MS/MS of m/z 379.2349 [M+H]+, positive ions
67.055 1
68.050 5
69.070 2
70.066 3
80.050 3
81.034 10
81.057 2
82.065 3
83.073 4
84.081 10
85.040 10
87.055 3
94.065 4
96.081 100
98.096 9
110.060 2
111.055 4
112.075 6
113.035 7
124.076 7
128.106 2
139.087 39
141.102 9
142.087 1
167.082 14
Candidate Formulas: C19H30N4O4 (+2.4 ppm), C16H31F5N2O2 (-7.8 ppm), C16H32ClFN6O (-9.0 ppm); 35 CHNOPSFCl formulas within 10 ppm
Formula: C19H30N4O4
Smiles: CC1CN(CC2CCCN2CC(=O)NC(=O)NCc2ccco2)CC(C)O1
Instrument: Bruker timsTOF Pro 2
Collision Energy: 60 eV
Ccs: 194.3
